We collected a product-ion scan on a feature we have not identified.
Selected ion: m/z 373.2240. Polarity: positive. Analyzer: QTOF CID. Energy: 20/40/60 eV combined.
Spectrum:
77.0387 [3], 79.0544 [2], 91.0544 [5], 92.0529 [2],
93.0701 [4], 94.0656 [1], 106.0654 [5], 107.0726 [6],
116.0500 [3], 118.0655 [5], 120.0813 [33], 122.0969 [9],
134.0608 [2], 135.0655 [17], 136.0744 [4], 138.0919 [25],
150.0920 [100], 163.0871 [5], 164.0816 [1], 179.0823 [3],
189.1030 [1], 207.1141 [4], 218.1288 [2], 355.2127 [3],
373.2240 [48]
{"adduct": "[M+H]+", "formula": "C20H28N4O3", "rdbe": "9", "smiles": "CCn1nc2c(c1C(=O)NCc1c(C)cc(C)nc1OC)CC(C)OC2C"}
